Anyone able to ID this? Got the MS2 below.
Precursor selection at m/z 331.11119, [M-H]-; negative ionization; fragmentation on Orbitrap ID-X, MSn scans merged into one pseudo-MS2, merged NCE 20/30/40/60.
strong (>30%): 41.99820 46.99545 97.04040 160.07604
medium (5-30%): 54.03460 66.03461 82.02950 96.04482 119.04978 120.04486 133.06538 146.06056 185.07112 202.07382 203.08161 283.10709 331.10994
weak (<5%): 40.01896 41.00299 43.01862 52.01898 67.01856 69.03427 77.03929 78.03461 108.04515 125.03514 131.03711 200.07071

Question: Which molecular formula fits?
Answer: C17H20N2O3S
Question: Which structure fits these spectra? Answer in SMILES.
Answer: CSCCC(NC(=O)c1ccccc1)C(=O)NCc1ccco1
